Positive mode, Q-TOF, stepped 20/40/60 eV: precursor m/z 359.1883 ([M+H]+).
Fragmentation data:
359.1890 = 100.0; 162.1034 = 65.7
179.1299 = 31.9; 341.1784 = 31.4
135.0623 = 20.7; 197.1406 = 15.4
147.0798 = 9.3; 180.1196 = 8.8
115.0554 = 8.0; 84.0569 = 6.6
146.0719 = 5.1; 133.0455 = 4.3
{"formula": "C19H23FN4O2", "groups": "amide, alcohol, benzene ring, aryl fluoride", "smiles": "Cn1cnnc1C1CC(O)C(CNC(=O)CC=Cc2ccc(F)cc2)C1"}
